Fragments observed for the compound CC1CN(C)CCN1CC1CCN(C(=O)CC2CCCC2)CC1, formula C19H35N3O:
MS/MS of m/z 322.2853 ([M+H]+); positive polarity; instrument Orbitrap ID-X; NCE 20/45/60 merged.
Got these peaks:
'98.0961' '100', '322.2850' '83', '83.0852' '9', '55.0540' '7', '208.1693' '5'
